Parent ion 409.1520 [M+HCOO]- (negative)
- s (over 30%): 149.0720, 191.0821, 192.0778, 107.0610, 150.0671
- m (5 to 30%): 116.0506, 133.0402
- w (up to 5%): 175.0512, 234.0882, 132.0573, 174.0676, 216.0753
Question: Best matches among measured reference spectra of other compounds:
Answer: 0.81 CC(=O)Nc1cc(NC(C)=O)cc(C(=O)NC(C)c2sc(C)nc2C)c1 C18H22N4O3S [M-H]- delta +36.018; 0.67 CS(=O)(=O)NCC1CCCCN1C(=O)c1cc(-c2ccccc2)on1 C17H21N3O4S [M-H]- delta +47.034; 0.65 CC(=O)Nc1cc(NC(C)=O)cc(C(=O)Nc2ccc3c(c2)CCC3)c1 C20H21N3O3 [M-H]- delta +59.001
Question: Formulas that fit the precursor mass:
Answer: C20H20N4O3 (+0.7 ppm), C16H26ClFN2O4 (-7.5 ppm), C16H16N10O (+8.1 ppm), C18H27F3S2 (+8.7 ppm), C17H21F5N2O (-9.9 ppm); 81 CHNOPSFCl formulas within 10 ppm
Question: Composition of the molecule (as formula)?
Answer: C20H20N4O3
Question: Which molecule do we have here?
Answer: 3,5-diacetamido-N-[(1H-indol-2-yl)methyl]benzamide
Question: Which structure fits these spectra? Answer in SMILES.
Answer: CC(=O)Nc1cc(NC(C)=O)cc(C(=O)NCc2cc3ccccc3[nH]2)c1
Question: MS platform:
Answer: Bruker timsTOF Pro 2
Question: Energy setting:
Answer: 60 eV
Question: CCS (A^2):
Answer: 202.7
